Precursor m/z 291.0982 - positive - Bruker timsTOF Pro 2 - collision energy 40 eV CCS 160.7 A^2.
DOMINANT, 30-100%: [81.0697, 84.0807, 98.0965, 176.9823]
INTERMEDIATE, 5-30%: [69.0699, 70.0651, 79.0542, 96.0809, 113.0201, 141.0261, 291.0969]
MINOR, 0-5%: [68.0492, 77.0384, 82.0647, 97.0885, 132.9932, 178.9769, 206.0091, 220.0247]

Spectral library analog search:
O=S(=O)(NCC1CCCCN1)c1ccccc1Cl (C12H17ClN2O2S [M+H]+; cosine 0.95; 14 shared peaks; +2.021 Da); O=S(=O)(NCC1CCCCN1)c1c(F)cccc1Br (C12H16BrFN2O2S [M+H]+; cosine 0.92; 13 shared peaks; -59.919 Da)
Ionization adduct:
[M+H]+
What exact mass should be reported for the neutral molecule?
290.0901
Formula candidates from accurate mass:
C14H20ClFOS (+0.6 ppm), C12H16F2N2O2S (+3.0 ppm), C12H19O6P (-3.5 ppm), C12H19FN2OS2 (-4.7 ppm), C7H14F4N6S (-9.5 ppm); 45 CHNOPSFCl formulas within 10 ppm
Give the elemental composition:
C12H16F2N2O2S
Best-matching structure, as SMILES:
O=S(=O)(NCC1CCCCN1)c1cccc(F)c1F
Compound:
2,3-difluoro-N-[(piperidin-2-yl)methyl]benzene-1-sulfonamide
